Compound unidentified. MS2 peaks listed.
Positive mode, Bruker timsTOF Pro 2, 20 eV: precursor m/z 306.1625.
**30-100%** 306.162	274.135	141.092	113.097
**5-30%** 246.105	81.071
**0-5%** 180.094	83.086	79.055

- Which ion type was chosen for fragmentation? [M+H]+
- Determine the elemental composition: C16H20FN3O2
- Groups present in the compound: amide, methoxy, benzene ring, imidazole, aryl fluoride
- Putative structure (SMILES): COCCC1(C(=O)Nc2nc3cc(F)ccc3n2C)CCC1
